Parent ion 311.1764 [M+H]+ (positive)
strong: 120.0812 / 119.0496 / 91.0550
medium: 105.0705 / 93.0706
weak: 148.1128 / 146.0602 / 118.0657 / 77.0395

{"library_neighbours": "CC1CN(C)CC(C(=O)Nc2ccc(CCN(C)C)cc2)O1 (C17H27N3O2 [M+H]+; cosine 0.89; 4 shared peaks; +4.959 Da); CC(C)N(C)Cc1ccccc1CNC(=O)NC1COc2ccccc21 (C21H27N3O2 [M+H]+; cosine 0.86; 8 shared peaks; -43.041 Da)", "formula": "C19H22N2O2", "precursor_ion": "C19H23N2O2+", "diagnostic_ions": "91.0550 = benzyl/tropylium", "groups": "amide; tertiary amine; benzene ring", "smiles": "CN(C)Cc1ccccc1CNC(=O)C1COc2ccccc21", "instrument": "Bruker timsTOF Pro 2", "collision_energy": "40 eV", "ccs": "172.7"}
